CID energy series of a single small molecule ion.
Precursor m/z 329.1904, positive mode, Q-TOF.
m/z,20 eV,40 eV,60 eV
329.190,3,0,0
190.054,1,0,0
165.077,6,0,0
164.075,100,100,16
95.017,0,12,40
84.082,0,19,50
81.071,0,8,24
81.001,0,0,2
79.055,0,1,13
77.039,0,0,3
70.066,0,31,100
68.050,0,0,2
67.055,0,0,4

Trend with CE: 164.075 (C6H14NO2S+) dominant early, 70.066 (C4H8N+) dominant late.
- Which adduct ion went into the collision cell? [M+H]+
- Based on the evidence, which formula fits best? C16H28N2O3S
- Translate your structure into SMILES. O=S(C)(=O)CC1CCCN1C(=O)NC1CCCC(C2CC2)C1
